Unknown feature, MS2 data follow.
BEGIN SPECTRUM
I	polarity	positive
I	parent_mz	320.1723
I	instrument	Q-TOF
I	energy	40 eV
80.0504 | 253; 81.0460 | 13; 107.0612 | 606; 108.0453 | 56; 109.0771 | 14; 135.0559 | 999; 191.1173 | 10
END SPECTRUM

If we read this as [M+H]+, the neutral should be 320.1723 - 1.0073 = 319.1650 Da.
Accurate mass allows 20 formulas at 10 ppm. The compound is C15H21N5O3 (+1.8 ppm, 8 rings plus double bonds).
Reading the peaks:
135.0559 C7H7N2O+, loss of C8H15N3O2
107.0612 C6H7N2+, loss of C9H15N3O3
Give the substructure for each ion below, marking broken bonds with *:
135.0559 *C(=O)c1cnn(*)c1C1CC1
107.0612 *c1cnn(*)c1C1CC1
Final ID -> CCC(C)n1ncc(C(=O)N(C)Cc2noc(O)n2)c1C1CC1 | C15H21N5O3
